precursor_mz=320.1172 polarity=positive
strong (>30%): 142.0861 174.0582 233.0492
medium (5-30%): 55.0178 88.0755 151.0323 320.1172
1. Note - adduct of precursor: [M+H]+
2. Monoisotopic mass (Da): 319.1103
3. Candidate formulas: C12H19FN3O4P (+0.6 ppm), C14H17N5O2S (-1.2 ppm), C10H20ClF2N3O4 (-3.5 ppm), C16H18ClN3O2 (+3.7 ppm), C9H21NO11 (-4.8 ppm); 26 CHNOPSFCl formulas within 5 ppm
4. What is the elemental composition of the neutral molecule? C14H17N5O2S
5. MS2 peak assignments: 233.0492 C10H9N4OS+; 174.0582 C7H12NO2S+; 142.0861 C7H12NO2+; 88.0755 C4H10NO+; 55.0178 C3H3O+
6. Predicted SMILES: n1(-c2ccccc2)nnnc1SCCC(=O)N1CCOCC1
7. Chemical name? 4-{3-[(1-phenyl-1H-tetrazol-5-yl)thio]propanoyl}morpholine
8. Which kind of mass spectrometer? Orbitrap ID-X
9. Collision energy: NCE 20
